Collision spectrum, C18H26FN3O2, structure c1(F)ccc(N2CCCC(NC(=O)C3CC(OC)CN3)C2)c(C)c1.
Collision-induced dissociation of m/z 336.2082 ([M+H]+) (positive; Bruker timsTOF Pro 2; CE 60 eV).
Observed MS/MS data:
```
68.0501,117
84.0814,95
100.0763,117
109.0454,381
124.0570,97
135.0488,220
136.0568,999
138.0724,130
148.0568,246
149.0643,359
162.0725,106
164.0882,401
176.0876,176
177.0957,189
190.1038,117
192.1191,814
```
